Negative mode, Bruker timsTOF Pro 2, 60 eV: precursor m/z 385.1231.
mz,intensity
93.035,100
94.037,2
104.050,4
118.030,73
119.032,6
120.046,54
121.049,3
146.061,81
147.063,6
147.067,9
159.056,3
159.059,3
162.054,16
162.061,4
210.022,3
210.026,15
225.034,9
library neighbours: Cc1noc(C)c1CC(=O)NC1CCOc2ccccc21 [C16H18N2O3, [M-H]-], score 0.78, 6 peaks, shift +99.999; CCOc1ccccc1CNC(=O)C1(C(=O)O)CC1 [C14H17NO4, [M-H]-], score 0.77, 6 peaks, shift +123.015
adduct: [M-H]-
neutral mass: 386.1300
candidate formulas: C20H22N2O4S (+0.9 ppm), C16H25ClF2O6 (-1.0 ppm), C12H22Cl2F2N8 (-2.3 ppm), C18H27O5PS (-3.4 ppm), C12H24ClF5N4S (-6.9 ppm); 138 CHNOPSFCl formulas within 10 ppm
formula: C20H22N2O4S
smiles: O=C1NCCc2ccc(S(=O)(=O)NCc3ccccc3OCC3CC3)cc21
name: N-{[2-(cyclopropylmethoxy)phenyl]methyl}-1-oxo-1,2,3,4-tetrahydroisoquinoline-7-sulfonamide
